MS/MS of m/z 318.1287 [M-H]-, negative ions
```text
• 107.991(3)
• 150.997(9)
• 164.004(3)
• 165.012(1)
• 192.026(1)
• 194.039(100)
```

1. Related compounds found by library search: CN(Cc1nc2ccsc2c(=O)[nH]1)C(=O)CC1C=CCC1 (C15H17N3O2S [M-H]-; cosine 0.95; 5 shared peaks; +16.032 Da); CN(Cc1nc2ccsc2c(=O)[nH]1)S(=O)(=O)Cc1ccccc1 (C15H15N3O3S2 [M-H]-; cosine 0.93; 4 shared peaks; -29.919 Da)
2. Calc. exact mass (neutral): 319.1354
3. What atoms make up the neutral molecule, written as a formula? C16H21N3O2S
4. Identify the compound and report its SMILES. c1(CN(C)C(=O)CCC2CCCC2)nc2ccsc2c(=O)[nH]1
5. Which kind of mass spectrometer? Bruker timsTOF Pro 2
6. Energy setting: 40 eV
7. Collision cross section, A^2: 176.3
